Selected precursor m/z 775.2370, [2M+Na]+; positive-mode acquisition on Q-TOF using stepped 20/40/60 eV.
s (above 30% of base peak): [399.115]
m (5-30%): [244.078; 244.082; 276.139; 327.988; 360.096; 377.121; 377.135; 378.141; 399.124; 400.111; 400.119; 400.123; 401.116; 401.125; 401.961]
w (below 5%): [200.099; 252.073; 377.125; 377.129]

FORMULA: C22H20N2O2S
PRECURSOR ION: C44H40N4NaO4S2+
SMILES: Cc1cc(C(=O)Nc2ccccc2COc2ccc(CC#N)cc2)sc1C
NAME: N-(2-{[4-(cyanomethyl)phenoxy]methyl}phenyl)-4,5-dimethylthiophene-2-carboxamide
